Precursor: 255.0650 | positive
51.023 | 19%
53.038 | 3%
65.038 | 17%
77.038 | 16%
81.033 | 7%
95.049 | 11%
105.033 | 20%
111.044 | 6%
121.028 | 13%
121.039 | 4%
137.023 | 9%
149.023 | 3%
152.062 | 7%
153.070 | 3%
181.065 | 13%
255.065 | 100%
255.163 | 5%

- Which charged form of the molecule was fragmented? [M+H]+
- Candidate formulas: C15H10O4 (-0.7 ppm), C9H11N4O3P (+3.3 ppm), C10H13F3O2S (-4.4 ppm), C9H16Cl2N2O2 (-4.6 ppm); 15 CHNOPSFCl formulas within 5 ppm
- Neutral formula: C15H10O4
- What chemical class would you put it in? Phenylpropanoids and polyketides / Flavonoids
- Annotated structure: O=c1c(O)c(-c2ccccc2)oc2ccc(O)cc12
- Name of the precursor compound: 3,6-Dihydroxyflavone
- Which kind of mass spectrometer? Orbitrap ID-X, MSn scans merged into one pseudo-MS2
- Energy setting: merged NCE 20/40/60
